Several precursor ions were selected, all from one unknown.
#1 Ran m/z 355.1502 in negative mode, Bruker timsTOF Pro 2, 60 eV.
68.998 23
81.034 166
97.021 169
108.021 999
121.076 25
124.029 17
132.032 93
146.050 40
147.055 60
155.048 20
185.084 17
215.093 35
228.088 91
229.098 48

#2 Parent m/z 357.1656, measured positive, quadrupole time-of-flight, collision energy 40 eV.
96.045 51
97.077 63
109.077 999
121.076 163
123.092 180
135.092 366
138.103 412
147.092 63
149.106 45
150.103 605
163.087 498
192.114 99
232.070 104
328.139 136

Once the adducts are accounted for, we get 356.1575 from 355.1502 as [M-H]-; 356.1583 from 357.1656 as [M+H]+.
1. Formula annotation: C15H19F3N6O
2. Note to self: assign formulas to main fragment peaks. from the [M-H]- precursor, 228.088 C11H10N5O-, 215.093 C11H11N4O-, 147.055 C8H7N2O-, 108.021 C4H2N3O-, 81.034 C5H5O-
3. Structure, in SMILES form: Cn1ncc(C2CNCC2C(=O)Nc2cnn(CC(F)(F)F)c2)c1C
4. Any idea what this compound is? (3R,4S)-4-(1,5-dimethyl-1H-pyrazol-4-yl)-N-[1-(2,2,2-trifluoroethyl)-1H-pyrazol-4-yl]pyrrolidine-3-carboxamide
